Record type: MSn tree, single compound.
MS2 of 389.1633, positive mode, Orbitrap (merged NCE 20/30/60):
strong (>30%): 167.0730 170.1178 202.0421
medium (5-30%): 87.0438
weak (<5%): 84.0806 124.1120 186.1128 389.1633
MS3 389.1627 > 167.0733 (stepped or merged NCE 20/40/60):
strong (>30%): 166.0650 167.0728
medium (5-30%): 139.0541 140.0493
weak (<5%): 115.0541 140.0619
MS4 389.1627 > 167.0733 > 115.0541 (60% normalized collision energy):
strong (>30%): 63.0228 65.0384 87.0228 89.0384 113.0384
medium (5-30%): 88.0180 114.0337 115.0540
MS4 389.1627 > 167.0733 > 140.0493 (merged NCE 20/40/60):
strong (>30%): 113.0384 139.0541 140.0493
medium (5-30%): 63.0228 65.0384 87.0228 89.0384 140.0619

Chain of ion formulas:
C21H26ClN2O3+ -(C9H17ClNO3)-> C12H9N+ -(C2H3)-> C10H6N+
{"adduct": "[M+H]+", "formula": "C21H25ClN2O3", "class": "Benzylethers", "smiles": "O=C(O)CCCN1CCC(OC(c2ccc(Cl)cc2)c2ccccn2)CC1", "name": "Bepotastine"}
